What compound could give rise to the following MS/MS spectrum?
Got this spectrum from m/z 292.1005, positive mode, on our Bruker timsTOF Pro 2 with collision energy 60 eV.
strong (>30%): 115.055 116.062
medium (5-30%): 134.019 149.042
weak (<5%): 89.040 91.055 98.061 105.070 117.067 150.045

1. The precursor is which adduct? [M+H]+
2. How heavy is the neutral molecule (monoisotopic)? 291.0929
3. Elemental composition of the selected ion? C15H18NO3S+
4. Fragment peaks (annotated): 149.042 C9H9S+, 134.019 C8H6S+, 115.055 C9H7+, 98.061 C5H8NO+, 91.055 C7H7+
5. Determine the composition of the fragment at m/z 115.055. C9H7+
6. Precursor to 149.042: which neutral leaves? C6H9NO3
7. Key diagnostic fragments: 91.055 = benzyl/tropylium
8. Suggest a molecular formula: C15H17NO3S
9. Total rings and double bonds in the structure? 8
10. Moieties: carboxylic acid; amide; thioether; benzene ring; pyrrolidine
11. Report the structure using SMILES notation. O=C(O)C1CCN(C(=O)C2SCCc3ccccc32)C1
